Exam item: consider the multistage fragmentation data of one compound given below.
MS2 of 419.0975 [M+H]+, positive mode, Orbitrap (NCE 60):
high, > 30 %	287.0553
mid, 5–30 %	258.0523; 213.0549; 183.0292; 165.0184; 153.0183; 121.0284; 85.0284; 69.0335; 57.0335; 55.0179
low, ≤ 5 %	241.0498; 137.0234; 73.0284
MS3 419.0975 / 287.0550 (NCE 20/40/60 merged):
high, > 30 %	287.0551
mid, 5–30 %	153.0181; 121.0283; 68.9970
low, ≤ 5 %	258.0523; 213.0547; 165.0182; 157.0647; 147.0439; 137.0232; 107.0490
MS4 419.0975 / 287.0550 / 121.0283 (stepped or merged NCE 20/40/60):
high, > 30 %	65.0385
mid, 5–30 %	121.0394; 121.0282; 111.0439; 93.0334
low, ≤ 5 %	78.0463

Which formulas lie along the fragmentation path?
C20H19O10+, minus C5H8O4 gives C15H11O6+
1. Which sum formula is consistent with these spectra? C20H18O10
2. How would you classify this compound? Phenylpropanoids and polyketides > Flavonoids > Flavonoid glycosides
3. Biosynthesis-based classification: Shikimates and Phenylpropanoids > Flavonoids > Flavonols
4. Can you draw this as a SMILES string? O=c1c(OC2OC(CO)C(O)C2O)c(-c2ccc(O)cc2)oc2cc(O)cc(O)c12
5. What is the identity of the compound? Juglanin
6. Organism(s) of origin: Rosa gallica, Polygonum aviculare, Phlebodium decumanum, among others
